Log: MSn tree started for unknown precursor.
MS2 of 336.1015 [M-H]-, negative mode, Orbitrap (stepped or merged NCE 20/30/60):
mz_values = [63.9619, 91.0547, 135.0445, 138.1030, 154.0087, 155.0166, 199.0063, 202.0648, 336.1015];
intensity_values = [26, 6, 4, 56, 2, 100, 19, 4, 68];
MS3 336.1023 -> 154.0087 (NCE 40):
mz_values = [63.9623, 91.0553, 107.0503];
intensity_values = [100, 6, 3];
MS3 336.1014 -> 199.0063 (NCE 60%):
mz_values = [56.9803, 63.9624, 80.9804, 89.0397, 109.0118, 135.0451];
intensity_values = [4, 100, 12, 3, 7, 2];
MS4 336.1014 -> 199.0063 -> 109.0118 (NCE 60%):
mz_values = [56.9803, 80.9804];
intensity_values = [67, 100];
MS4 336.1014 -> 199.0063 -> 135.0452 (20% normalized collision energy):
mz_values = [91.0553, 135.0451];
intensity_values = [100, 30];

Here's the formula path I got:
C15H18N3O4S- -(C7H11N3)-> C8H7O4S- -(C2H2O4)-> C6H5S-
C15H18N3O4S- -(C7H11N3)-> C8H7O4S- -(O2S)-> C8H7O2-
1. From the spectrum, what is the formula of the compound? C15H19N3O4S
2. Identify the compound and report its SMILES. Cc1ccc(S(=O)(=O)Nc2cc(C(C)(C)C)[nH]n2)cc1C(=O)O
